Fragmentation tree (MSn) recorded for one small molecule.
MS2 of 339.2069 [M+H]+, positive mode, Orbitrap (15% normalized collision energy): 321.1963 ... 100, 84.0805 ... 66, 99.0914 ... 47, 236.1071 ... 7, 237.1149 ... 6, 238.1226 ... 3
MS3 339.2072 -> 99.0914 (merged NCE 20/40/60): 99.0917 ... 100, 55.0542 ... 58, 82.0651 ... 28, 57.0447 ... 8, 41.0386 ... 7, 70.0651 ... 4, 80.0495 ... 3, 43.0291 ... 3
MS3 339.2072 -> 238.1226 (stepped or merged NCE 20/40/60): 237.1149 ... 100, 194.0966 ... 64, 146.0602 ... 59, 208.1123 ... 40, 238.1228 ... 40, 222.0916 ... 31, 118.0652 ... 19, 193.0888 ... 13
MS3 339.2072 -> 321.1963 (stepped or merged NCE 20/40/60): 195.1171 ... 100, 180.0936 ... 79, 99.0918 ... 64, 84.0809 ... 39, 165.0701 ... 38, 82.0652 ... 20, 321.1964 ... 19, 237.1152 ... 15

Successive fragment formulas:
C21H27N2O2+ -(C16H16O2)-> C5H11N2+
C21H27N2O2+ -(C5H11NO)-> C16H16NO+
C21H27N2O2+ -(H2O)-> C21H25N2O+
Question: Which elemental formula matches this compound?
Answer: C21H26N2O2
Question: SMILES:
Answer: Cc1cccc(C(O)(C(=O)NN2CCCCC2)c2cccc(C)c2)c1
